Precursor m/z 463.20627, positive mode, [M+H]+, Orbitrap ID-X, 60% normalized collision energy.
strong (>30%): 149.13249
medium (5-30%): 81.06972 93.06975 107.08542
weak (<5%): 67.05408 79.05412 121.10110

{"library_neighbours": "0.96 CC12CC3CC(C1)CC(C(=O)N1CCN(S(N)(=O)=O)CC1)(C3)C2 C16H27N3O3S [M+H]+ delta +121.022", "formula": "C24H31FN2O4S", "precursor_ion": "C24H32FN2O4S+", "fragments": "149.13249 C11H17+, 121.10110 C9H13+, 107.08542 C8H11+, 93.06975 C7H9+, 81.06972 C6H9+", "smiles": "O=C(NS(=O)(=O)N1CCC1)c1cc(C2CC2)c(OCC23CC4CC(CC(C4)C2)C3)cc1F"}
